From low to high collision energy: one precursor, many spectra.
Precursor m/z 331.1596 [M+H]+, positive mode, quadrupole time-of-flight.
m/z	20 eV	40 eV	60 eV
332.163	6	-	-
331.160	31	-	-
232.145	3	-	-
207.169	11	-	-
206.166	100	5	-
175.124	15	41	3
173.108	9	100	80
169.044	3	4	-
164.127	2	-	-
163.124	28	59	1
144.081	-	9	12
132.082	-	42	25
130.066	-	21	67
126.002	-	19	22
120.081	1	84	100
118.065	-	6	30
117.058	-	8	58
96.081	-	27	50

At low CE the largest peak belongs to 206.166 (C12H20N3+); by high CE, 120.081 (C8H10N+) is largest.
{"formula": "C17H22N4OS", "smiles": "CN(CC1CCN(C)C1c1cccnc1)C(=O)Nc1ccsc1"}
